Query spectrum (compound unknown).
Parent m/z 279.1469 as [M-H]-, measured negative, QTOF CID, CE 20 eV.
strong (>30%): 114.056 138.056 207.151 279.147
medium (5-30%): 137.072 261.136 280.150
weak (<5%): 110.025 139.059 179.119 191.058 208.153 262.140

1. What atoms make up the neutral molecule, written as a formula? C13H20N4O3
2. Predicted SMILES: CC(C)CCn1cc(C(=O)N2CCCC2C(=O)O)nn1
